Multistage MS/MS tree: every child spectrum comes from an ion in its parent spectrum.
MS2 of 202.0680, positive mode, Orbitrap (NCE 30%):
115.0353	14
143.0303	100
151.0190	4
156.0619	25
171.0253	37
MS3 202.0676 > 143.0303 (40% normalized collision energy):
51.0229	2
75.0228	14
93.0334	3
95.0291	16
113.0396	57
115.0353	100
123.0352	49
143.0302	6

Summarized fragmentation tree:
C9H10F2NO2+ -(C2H5NO)-> C7H5F2O+
Question: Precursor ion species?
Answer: [M+H]+
Question: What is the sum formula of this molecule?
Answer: C9H9F2NO2
Question: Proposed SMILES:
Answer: c1c(F)ccc(C(NC)C(=O)O)c1F
